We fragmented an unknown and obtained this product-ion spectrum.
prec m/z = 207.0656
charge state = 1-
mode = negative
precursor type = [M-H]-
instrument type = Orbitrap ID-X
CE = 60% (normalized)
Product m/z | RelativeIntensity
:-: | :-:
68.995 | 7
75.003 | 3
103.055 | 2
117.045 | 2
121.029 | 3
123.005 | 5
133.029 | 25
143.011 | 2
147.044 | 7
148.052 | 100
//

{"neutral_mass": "208.0736", "precursor_ion": "C11H11O4-", "fragments": "148.052 C9H8O2-; 147.044 C9H7O2-; 133.029 C8H5O2-; 121.029 C7H5O2-", "neutral_losses": "C3H6O2 (C3H6O2 (methyl acetate or propionic acid)) to 133.029", "formula": "C11H12O4", "rdbe": "6", "class": "Organoheterocyclic compounds > Benzopyrans", "groups": "carboxylic acid; methoxy; benzene ring", "smiles": "COc1ccc2c(c1)CC(C(=O)O)CO2"}
